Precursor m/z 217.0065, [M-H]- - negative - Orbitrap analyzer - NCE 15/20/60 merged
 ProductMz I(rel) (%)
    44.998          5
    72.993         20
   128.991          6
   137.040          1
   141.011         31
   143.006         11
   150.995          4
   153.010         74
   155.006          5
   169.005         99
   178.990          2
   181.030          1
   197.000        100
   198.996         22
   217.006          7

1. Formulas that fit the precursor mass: C5H6F4N2OS (+0.4 ppm), C5H7ClN6S (-1.7 ppm), C11H7O3P (+2.3 ppm), C9H8ClFO3 (-3.8 ppm); 10 CHNOPSFCl formulas within 5 ppm
2. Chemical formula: C9H8ClFO3
3. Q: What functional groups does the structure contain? carboxylic acid; alcohol; benzene ring; aryl fluoride; aryl chloride
4. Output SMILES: O=C(O)C(O)Cc1c(F)cccc1Cl
